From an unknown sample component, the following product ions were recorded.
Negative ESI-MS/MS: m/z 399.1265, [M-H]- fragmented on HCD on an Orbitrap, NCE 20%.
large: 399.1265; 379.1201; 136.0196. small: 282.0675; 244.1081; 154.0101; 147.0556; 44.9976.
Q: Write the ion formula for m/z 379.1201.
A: C20H16FN4O3-
Q: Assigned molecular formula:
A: C20H18F2N4O3
Q: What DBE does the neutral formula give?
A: 13
Q: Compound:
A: N-(2,4-DIFLUOROPHENYL)-2-[3-(MORPHOLINE-4-CARBONYL)-1H-INDAZOL-1-YL]ACETAMIDE
Q: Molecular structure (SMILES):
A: O=C(Cn1nc(C(=O)N2CCOCC2)c2ccccc21)Nc1ccc(F)cc1F
